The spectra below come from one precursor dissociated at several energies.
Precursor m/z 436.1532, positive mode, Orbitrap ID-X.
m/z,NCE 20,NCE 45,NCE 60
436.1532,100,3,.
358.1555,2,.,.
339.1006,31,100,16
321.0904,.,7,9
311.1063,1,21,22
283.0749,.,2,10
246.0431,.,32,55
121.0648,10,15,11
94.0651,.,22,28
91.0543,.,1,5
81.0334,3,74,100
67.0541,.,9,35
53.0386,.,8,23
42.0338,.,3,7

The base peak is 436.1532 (C23H23ClN5O2+) when the collision energy is low and 81.0334 (C5H5O+) when it is high.
Adduct: [M+H]+
Fragments: 339.1006 C18H16ClN4O+; 94.0651 C6H8N+; 81.0334 C5H5O+; 67.0541 C5H7+; 53.0386 C4H5+
Formula: C23H22ClN5O2
Smiles: O=C(NCc1ccco1)C1CCCN(c2nccn3nc(-c4ccccc4Cl)cc23)C1
Name: 1-[2-(2-CHLOROPHENYL)PYRAZOLO[1,5-A]PYRAZIN-4-YL]-N-[(FURAN-2-YL)METHYL]PIPERIDINE-3-CARBOXAMIDE
